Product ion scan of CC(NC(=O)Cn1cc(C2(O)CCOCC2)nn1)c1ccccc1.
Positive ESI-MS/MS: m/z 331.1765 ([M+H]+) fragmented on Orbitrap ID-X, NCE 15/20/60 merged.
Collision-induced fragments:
**big peaks [above 30% of base peak]** 105.0696 [C8H9+]; 181.0971
**mid-size peaks [5-30%]** 58.0286 [C2H4NO+]; 79.0539 [C6H7+]; 95.0488; 103.0539 [C8H7+]; 117.0697; 153.1022; 255.1491; 285.1597
**small peaks [below 5%]** 91.0539 [C7H7+]; 94.0647; 106.0648 [C7H8N+]; 107.0726 [C7H9N+]; 115.0539; 138.0913; 151.0864 [C8H11N2O+]; 162.0912 [C10H12NO+]
